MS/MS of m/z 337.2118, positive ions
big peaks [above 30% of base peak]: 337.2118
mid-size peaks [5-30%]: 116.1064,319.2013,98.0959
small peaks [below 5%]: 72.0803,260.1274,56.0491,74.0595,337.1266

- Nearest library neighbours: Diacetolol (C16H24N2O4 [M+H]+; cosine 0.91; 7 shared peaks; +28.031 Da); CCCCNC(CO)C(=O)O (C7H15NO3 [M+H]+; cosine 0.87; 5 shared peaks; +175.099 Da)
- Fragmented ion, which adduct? [M+H]+
- Formulas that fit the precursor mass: C18H28N2O4 (-1.1 ppm), C13H29ClN6O2 (+1.4 ppm), C11H25FN8O3 (+3.4 ppm), C15H29FN2O5 (-4.5 ppm), C11H25F5N6 (-4.6 ppm); 12 CHNOPSFCl formulas within 5 ppm
- State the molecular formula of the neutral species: C18H28N2O4
- So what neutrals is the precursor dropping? H2O (water) to 319.2013
- Identify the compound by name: acebutolol
- Report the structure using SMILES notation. CCCC(=O)Nc1ccc(OCC(O)CNC(C)C)c(C(C)=O)c1
- MS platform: Orbitrap ID-X
- Which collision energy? NCE 20%
